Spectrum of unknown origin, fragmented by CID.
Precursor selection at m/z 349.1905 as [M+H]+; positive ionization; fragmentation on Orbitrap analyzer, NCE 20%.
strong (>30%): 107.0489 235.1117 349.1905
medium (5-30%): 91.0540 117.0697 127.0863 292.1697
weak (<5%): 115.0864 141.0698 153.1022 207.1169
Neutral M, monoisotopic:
348.1838
Deduce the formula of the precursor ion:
C22H25N2O2+
Which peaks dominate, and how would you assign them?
292.1697 C20H22NO+, 235.1117 C17H15O+, 127.0863 C6H11N2O+, 117.0697 C9H9+, 107.0489 C7H7O+
Interpret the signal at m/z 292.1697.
C20H22NO+
Neutral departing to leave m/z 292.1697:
C2H3NO
Peaks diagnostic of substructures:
91.0540 = benzyl/tropylium
Determine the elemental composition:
C22H24N2O2
Total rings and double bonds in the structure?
12
Moieties:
lactam; tertiary amine; benzene ring
Elucidated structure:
CN(CCC=C1c2ccccc2COc2ccccc21)C1CCNC1=O
